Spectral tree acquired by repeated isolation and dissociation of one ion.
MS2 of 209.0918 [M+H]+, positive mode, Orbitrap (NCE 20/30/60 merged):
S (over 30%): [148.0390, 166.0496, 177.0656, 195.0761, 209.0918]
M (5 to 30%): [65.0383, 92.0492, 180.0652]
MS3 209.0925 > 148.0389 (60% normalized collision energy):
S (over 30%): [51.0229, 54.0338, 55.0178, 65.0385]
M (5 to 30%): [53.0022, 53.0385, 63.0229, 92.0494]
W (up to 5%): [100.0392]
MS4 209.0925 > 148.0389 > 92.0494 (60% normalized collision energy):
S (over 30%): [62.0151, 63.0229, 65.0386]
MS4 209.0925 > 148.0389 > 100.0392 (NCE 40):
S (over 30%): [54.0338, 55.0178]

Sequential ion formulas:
C10H13N2O3+ -(C2H7NO)-> C8H6NO2+ -(C2O2)-> C6H6N+
C10H13N2O3+ -(C2H7NO)-> C8H6NO2+ -(C4)-> C4H6NO2+
1. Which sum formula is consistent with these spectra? C10H12N2O3
2. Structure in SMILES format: COC(=O)c1c[nH]c2c(c1=O)CNCC2
